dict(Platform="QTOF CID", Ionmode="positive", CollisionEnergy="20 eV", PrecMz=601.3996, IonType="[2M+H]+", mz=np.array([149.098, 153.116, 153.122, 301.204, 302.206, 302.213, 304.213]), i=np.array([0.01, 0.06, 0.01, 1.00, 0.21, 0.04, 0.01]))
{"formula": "C17H24N4O", "precursor_ion": "C34H49N8O2+", "fragments": "301.204 C17H25N4O+", "groups": "methoxy, secondary amine, benzene ring", "smiles": "COc1ccc(C)cc1C(C)NCc1nnc(C2CC2)n1C"}
